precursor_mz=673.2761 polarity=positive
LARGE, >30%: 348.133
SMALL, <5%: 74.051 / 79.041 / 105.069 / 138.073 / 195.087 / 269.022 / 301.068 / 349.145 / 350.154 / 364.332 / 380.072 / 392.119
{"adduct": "[2M+Na]+", "formula": "C18H19N3O3", "fragments": "348.133 C18H19N3NaO3+", "groups": "amide; lactam; benzene ring; pyridine; piperidine", "smiles": "Cc1cccc2c(O)c(C(=O)N3CCCC4C(=O)NCC43)cnc12", "instrument": "Bruker timsTOF Pro 2", "collision_energy": "60 eV", "ccs": "249.6"}
